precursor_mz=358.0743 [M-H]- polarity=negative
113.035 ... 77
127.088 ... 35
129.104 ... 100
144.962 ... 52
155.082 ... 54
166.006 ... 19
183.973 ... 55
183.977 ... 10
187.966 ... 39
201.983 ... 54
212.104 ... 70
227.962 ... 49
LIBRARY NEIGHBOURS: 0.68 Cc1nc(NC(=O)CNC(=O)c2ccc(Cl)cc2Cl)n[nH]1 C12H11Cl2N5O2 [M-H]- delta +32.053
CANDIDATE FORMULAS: C15H19Cl2N3O3 (+3.4 ppm), C13H16Cl2FN7 (-3.5 ppm), C16H16F3NO3S (+3.6 ppm), C22H17NS2 (+3.7 ppm), C14H13N7O3S (+4.2 ppm); 107 CHNOPSFCl formulas within 10 ppm
FORMULA: C15H19Cl2N3O3
FRAGMENTS: 227.962 C9H4Cl2NO2-, 212.104 C9H14N3O3-, 201.983 C8H6Cl2NO-, 183.973 C8H4Cl2N-, 155.082 C7H11N2O2-, 144.962 C6H3Cl2-, 129.104 C6H13N2O-, 113.035 C4H5N2O2-
SMILES: CC(C)(C)NC(=O)CNC(=O)CNC(=O)c1ccc(Cl)c(Cl)c1
INSTRUMENT: Bruker timsTOF Pro 2
COLLISION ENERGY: 40 eV
CCS: 181.6
